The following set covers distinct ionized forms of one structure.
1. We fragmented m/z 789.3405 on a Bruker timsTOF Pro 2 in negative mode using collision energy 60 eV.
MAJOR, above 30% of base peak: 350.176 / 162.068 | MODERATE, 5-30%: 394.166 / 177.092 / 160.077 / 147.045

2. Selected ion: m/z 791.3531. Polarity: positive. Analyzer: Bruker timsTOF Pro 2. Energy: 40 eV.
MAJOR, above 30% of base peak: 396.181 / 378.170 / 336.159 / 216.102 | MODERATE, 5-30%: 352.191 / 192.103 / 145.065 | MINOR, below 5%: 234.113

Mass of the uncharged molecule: 395.1739 from 789.3405 as [2M-H]-, 395.1729 from 791.3531 as [2M+H]+.
Which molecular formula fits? C23H25NO5. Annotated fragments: from the [2M-H]- precursor, 394.166 C23H24NO5-; 350.176 C22H24NO3-; 177.092 C11H13O2-; 162.068 C10H10O2-; 147.045 C9H7O2-. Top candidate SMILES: c1(C(=O)N2CCc3cc(OC)c(OC)cc3C2CC(=O)O)ccc2c(c1)CCC2.
